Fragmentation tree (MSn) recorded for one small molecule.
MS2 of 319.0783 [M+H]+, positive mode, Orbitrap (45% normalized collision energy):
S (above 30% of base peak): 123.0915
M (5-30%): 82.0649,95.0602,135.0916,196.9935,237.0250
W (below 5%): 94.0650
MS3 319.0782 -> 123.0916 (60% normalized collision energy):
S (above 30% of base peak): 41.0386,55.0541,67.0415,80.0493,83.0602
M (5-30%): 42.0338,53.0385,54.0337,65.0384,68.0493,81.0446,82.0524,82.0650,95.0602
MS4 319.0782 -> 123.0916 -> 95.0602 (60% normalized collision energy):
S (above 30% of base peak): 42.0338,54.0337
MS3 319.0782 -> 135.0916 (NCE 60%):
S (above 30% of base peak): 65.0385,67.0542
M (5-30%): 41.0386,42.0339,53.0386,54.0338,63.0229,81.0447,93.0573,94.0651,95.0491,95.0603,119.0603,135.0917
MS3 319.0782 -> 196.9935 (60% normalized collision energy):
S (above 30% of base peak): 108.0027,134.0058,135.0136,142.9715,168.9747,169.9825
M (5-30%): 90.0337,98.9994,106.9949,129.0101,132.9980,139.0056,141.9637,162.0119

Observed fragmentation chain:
C15H16ClN4S+ -(C8H5ClN2S)-> C7H11N2+ -(C2H4)-> C5H7N2+
C15H16ClN4S+ -(C7H5ClN2S)-> C8H11N2+
C15H16ClN4S+ -(C7H10N2)-> C8H6ClN2S+
{"formula": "C15H15ClN4S", "smiles": "Cc1nccn1CC1CN(c2nc3ccc(Cl)cc3s2)C1"}
